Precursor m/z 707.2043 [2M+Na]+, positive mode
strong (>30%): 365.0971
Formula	C15H22N2O3S2
Rdbe	6
Instrument	Bruker timsTOF Pro 2
Collision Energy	stepped 20/40/60 eV
Ccs	248.5
